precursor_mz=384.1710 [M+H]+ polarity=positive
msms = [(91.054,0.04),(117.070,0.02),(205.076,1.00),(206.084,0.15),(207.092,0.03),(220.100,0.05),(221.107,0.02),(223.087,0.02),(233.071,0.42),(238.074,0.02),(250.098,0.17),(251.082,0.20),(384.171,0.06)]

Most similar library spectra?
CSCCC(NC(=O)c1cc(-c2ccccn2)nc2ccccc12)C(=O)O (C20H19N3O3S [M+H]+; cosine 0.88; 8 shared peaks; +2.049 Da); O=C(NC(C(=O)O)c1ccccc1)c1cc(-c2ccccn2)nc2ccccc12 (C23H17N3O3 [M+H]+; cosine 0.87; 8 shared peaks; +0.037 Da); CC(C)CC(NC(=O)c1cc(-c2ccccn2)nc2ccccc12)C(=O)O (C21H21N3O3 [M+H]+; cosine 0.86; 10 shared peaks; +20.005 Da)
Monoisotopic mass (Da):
383.1634
What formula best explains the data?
C24H21N3O2
Is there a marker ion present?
91.054 = benzyl/tropylium
Predicted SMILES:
O=C(NC(CO)Cc1ccccc1)c1cc(-c2ccccn2)nc2ccccc12
MS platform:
Orbitrap ID-X
CE:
45% (normalized)
